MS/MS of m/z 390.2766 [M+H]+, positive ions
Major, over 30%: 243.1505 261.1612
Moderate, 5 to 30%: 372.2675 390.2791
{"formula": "C22H35N3O3", "fragments": "372.2675 C22H34N3O2+; 261.1612 C15H21N2O2+; 243.1505 C15H19N2O+", "smiles": "CC1CC(CNC(=O)NCC2CCN(CC(O)c3ccccc3)CC2)CCO1", "instrument": "Orbitrap ID-X", "collision_energy": "NCE 30"}
